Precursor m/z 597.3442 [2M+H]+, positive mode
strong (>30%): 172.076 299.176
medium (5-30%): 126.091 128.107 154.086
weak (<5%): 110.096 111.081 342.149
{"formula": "C18H22N2O2", "groups": "amide, benzene ring, indole, piperidine", "smiles": "Cc1ccc2[nH]c(C(=O)N3CCCC4OCCC43)cc2c1C", "instrument": "Bruker timsTOF Pro 2", "collision_energy": "20/40/60 eV combined", "ccs": "238.5"}
